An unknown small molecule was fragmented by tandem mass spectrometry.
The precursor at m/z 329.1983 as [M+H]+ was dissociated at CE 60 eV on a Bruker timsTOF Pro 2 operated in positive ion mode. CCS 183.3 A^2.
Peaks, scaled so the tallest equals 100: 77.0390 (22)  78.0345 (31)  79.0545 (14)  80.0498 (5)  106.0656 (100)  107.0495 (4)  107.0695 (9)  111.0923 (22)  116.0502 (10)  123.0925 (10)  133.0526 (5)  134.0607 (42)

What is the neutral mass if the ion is [M+H]+? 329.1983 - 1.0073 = 328.1910 Da.
Filtering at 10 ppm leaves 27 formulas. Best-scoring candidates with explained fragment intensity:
C15H25FN4O3 -0.1 ppm, 96%
C18H24N4O2 +3.3 ppm, 100%
C15H28N4O2S -6.9 ppm, 96%
C11H21FN10O +8.0 ppm, 97%
Taking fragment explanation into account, C18H24N4O2 ranks highest (+3.3 ppm; RDBE 9).
Identify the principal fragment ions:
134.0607 C8H8NO+, loss of C10H17N3O
111.0923 C6H11N2+, loss of C12H14N2O2
106.0656 C7H8N+, loss of C11H17N3O2
78.0345 C5H4N+, loss of C13H21N3O2
77.0390 C6H5+, loss of C12H20N4O2
Structural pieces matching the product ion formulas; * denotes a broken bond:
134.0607 *C(=O)c1ccncc1CC
111.0923 *c1c(C)nn(C)c1C
106.0656 *c1ccncc1CC
78.0345 *c1ccncc1*
Record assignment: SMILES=CCc1cnccc1C(=O)NC1CCOC1c1c(C)nn(C)c1C; formula=C18H24N4O2
